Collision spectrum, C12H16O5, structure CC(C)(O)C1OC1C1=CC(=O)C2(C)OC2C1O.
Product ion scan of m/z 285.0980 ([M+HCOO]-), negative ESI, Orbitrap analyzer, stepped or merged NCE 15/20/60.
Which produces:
44.9978 (999), 163.0399 (82, C9H7O3-), 181.0503 (85, C9H9O4-), 285.0968 (137)
